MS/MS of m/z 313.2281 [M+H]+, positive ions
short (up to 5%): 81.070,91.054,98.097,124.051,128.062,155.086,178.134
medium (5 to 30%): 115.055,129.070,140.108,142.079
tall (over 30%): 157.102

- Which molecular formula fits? C20H28N2O
- Which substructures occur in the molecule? amide; secondary amine; benzene ring
- Which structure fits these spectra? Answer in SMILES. CC(=O)NC1CCC(NC2CC3CCCc4cccc2c43)CC1
- Which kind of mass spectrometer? Bruker timsTOF Pro 2
- Collision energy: 40 eV
- Collision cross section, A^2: 178.4
